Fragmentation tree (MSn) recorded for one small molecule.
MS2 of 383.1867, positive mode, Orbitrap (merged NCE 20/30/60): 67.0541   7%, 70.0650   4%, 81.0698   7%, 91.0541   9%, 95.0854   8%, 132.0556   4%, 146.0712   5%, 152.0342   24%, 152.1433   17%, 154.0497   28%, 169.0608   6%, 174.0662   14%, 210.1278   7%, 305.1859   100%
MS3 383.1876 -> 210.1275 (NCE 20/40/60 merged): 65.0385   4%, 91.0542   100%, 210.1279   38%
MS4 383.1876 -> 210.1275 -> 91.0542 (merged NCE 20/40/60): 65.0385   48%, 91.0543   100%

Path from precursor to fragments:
C24H23N4O+ -(C9H7N3O)-> C15H16N+ -(C8H9N)-> C7H7+
Q: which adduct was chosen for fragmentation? [M+H-H2O]+. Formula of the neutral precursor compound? C24H24N4O2. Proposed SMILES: O=C(CCc1nc2ncccc2[nH]1)N(Cc1ccccc1)CC(O)c1ccccc1.
